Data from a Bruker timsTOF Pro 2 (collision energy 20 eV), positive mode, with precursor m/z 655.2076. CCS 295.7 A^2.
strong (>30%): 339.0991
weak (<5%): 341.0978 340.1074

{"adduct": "[2M+Na]+", "formula": "C16H17ClN4O"}
